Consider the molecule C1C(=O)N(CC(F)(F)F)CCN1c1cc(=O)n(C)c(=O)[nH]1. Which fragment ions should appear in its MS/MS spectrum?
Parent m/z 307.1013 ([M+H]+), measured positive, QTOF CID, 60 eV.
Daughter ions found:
++, 5 to 30%	81.0453 / 83.0110 [C2H2F3+] / 97.0405 / 123.0196 / 140.0586 / 152.0459 [C6H6N3O2+] / 179.0791
+++, over 30%	68.0136 [C3H2NO+] / 70.0294 [C3H4NO+] / 82.0293 [C4H4NO+] / 94.0292 [C5H4NO+] / 106.0466 [C4H6F2N+] / 110.0221 [C3H3F3N+] / 111.0557 [C5H7N2O+] / 124.0370 [C4H5F3N+] / 126.0530 [C4H7F3N+] / 153.0639 [C5H8F3N2+] / 154.0616 [C6H8N3O2+] / 168.0772 [C7H10N3O2+] / 180.0754
